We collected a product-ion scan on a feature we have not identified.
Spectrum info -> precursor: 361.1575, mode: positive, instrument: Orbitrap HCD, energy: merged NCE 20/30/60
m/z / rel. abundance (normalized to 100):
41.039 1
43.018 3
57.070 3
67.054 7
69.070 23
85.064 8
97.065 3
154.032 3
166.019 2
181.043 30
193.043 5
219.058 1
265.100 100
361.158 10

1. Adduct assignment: [M+H]+
2. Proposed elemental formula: C19H24N2O3S
3. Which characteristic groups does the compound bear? amide; methoxy; benzene ring; thiazole
4. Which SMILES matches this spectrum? COc1ccc2sc(N(CC3CCCO3)C(=O)C3CCCC3)nc2c1
